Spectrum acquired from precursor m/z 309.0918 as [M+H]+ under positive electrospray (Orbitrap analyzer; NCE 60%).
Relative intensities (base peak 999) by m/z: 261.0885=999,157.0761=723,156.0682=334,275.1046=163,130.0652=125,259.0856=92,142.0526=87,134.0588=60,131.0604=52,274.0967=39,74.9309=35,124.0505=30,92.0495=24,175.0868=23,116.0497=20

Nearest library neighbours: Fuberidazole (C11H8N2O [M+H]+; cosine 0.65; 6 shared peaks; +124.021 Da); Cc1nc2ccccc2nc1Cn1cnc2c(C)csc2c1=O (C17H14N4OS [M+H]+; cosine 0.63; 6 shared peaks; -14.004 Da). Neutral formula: C15H12N6S. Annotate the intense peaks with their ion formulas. 157.0761 C10H9N2+, 156.0682 C10H8N2+, 142.0526 C9H6N2+, 131.0604 C8H7N2+. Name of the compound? 2-methyl-3-[(9H-purin-6-ylsulfanyl)methyl]quinoxaline. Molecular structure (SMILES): Cc1nc2ccccc2nc1CSc1ncnc2nc[nH]c12.
